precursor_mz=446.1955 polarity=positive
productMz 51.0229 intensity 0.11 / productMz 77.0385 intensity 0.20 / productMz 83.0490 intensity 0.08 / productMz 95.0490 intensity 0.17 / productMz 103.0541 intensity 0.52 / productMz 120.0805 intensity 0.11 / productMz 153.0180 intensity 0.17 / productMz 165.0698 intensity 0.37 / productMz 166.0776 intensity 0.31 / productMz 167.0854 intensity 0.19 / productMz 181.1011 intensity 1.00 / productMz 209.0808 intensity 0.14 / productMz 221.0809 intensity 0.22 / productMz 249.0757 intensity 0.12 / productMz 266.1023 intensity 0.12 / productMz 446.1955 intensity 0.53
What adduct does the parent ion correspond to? [M+H]+. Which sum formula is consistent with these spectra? C27H27NO5. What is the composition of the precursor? C27H28NO5+. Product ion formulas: 181.1011 C14H13+; 165.0698 C13H9+; 103.0541 C8H7+. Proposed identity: N-(2,2-diphenylethyl)-2-[(5-hydroxy-2,2-dimethyl-4-oxo-3,4-dihydro-2H-chromen-7-yl)oxy]acetamide. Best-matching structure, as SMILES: CC1(C)CC(=O)c2c(O)cc(OCC(=O)NCC(c3ccccc3)c3ccccc3)cc2O1. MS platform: Orbitrap ID-X, MSn scans merged into one pseudo-MS2. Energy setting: merged NCE 20/30/40/60.
